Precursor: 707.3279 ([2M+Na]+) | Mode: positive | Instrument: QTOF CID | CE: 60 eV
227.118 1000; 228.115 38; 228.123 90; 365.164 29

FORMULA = C18H22N4O3
FRAGMENTS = 228.115 C13H14N3O+
SMILES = Cc1nc(NC(=O)N2CCCC(C(=O)Nc3ccccc3)C2)oc1C
